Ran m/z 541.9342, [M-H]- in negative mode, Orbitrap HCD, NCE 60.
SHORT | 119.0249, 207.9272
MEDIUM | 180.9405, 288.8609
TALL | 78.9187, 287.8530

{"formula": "C22H15Br2N3O4", "precursor_ion": "C22H14Br2N3O4-", "fragments": "288.8609 C7H3Br2N2O-, 207.9272 C7HBrN2O-, 78.9187 Br-", "smiles": "O=C(NCc1ccc(Oc2ccccc2)cc1)c1nc(-c2cc(Br)c(O)c(Br)c2)no1"}
